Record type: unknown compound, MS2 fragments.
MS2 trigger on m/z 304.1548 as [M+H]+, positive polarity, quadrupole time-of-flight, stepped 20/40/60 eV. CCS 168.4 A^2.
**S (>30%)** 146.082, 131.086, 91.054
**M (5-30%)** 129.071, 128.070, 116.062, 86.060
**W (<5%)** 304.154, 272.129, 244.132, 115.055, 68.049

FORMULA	C17H21NO4
SMILES	COC(=O)C1(NC(=O)C2CCCc3ccccc32)CC(O)C1
